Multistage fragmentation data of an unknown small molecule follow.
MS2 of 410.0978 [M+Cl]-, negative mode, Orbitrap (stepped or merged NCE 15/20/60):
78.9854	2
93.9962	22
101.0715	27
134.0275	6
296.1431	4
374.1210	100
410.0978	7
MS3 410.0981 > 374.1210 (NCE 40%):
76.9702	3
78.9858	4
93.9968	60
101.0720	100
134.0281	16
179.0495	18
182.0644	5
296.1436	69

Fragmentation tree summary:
C15H25ClN3O4S2- -(ClH)-> C15H24N3O4S2-
{"formula": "C15H25N3O4S2", "smiles": "CC(C)(NS(C)(=O)=O)C(=O)NCC(c1cccs1)N1CCOCC1"}
